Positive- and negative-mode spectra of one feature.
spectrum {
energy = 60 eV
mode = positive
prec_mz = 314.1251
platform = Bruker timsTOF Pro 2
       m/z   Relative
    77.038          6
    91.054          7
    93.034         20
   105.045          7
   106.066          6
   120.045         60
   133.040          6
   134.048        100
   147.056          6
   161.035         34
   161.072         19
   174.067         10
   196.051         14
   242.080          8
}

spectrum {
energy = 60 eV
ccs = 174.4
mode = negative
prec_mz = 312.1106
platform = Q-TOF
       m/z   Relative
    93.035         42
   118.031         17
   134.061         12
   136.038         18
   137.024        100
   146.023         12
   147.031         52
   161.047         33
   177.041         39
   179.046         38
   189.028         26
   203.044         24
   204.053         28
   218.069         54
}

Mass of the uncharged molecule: 313.1178 from 314.1251 as [M+H]+; 313.1179 from 312.1106 as [M-H]-.
FORMULA	C15H15N5O3
FRAGMENTS	from the [M-H]- precursor, 177.041 C7H5N4O2-; 161.047 C7H5N4O-; 134.061 C8H8NO-; 93.035 C6H5O-
SMILES	Cn1c(=O)c2c(nc3n2CCN3c2ccccc2O)n(C)c1=O
